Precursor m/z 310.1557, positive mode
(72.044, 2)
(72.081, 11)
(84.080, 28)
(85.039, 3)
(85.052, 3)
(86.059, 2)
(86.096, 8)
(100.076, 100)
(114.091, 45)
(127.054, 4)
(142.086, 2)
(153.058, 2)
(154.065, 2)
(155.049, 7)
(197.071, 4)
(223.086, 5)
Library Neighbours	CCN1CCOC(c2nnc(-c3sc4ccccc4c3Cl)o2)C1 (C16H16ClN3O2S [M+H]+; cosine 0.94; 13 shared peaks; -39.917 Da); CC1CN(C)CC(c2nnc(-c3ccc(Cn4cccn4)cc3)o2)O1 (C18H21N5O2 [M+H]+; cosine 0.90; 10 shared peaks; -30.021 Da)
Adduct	[M+H]+
Formula	C18H19N3O2
Smiles	CCN1CCOC(c2nnc(-c3ccc4ccccc4c3)o2)C1
Instrument	Bruker timsTOF Pro 2
Collision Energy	40 eV
Ccs	185.0
